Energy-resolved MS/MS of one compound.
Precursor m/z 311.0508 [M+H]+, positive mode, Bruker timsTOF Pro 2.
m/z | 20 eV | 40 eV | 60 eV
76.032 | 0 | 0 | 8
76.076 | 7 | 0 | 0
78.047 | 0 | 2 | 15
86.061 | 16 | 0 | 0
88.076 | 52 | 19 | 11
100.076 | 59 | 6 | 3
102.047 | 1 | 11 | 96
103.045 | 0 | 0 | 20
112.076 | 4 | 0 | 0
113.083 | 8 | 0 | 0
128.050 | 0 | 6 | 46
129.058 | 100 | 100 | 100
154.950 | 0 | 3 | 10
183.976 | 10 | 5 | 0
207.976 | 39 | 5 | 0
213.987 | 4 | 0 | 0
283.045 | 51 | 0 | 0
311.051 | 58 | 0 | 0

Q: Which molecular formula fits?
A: C12H15BrN4O
Q: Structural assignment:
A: CN(CCO)Cc1cn(-c2ccc(Br)cc2)nn1
Q: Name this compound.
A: 2-({[1-(4-bromophenyl)-1H-1,2,3-triazol-4-yl]methyl}(methyl)amino)ethan-1-ol
